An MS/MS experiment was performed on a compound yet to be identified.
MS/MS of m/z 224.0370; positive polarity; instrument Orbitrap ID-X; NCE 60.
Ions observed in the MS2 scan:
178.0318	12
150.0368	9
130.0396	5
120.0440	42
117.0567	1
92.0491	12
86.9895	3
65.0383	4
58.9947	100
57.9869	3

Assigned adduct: [M+H]+. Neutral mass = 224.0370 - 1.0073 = 223.0297 Da.
There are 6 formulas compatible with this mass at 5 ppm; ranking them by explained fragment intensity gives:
C10H9NO3S -2.6 ppm, 97%
C5H10ClN5OS +1.2 ppm, 79%
C8H11F2NS2 -1.7 ppm, 62%
Annotation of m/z 178.0318 as C9H8NOS+ requires C10H9NO3S; C5H10ClN5OS cannot supply it.
C10H9NO3S (-2.6 ppm, RDBE 7) gives the best fit to the product ions.
Taking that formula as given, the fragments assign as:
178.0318 C9H8NOS+, loss of formic acid (or H2O + CO) (CH2O2)
150.0368 C8H8NS+, loss of C2H2O3
120.0440 C7H6NO+, loss of C3H4O2S
92.0491 C6H6N+, loss of C4H4O3S
65.0383 C5H5+, loss of C5H5NO3S
58.9947 C2H3S+, loss of C8H7NO3
57.9869 C2H2S+, loss of C8H8NO3
For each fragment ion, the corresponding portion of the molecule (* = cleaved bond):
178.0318 *C1CSC(c2ccccc2O)=N1
120.0440 *N=C(*)c1ccccc1O
Chemotaxonomic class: Organic acids and derivatives / Carboxylic acids and derivatives
Here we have Dihydroaeruginoic acid, C10H9NO3S, whose SMILES is O=C(O)C1CSC(c2ccccc2O)=N1.
